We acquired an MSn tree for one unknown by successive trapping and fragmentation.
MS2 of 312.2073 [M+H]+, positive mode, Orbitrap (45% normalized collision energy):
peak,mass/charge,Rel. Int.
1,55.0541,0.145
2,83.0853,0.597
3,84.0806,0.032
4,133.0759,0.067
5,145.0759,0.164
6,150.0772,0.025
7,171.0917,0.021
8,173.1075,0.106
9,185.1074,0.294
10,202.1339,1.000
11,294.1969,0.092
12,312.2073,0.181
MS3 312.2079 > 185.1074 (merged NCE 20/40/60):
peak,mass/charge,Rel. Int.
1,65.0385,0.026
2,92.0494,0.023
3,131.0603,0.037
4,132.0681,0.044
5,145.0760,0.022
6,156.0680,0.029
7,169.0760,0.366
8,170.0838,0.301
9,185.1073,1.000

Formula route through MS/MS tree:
C19H26N3O+ -(C7H13NO)-> C12H13N2+
Formula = C19H25N3O
Smiles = C1CCCC(C(=O)N2CCCC(c3nc4ccccc4[nH]3)C2)C1
